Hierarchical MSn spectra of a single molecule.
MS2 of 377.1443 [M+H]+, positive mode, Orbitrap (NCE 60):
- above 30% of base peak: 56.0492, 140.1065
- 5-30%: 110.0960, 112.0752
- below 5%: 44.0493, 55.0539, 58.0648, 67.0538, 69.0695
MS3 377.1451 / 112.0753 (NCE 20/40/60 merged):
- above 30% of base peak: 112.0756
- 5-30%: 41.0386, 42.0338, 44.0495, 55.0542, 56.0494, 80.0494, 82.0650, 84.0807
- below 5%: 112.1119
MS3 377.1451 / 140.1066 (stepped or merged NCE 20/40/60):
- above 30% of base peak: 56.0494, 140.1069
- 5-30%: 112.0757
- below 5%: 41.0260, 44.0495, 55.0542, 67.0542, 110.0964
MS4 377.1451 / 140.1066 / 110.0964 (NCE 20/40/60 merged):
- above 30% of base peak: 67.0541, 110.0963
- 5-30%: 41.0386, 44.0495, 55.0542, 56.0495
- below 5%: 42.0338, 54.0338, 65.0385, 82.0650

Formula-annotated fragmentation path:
C18H22FN4O2S+, minus C12H12FN3OS gives C6H10NO+
C18H22FN4O2S+, minus C10H8FN3OS gives C8H14NO+, minus CH2O gives C7H12N+
Formula: C18H21FN4O2S
Smiles: O=C(NCc1ccc(F)cc1)c1nnc(CN2CCOC3(CCC3)C2)s1
